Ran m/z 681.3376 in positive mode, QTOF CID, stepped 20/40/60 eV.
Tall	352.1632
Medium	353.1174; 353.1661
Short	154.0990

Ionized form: [2M+Na]+
Identify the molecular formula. C18H23N3O3
Major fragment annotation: 352.1632 C18H23N3NaO3+
How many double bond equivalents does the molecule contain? 9
Substructure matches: amide; lactam; benzene ring; piperidine; piperazine
Connectivity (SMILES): CC1C(=O)NCCN1C(=O)C1CCCN(C(=O)c2ccccc2)C1
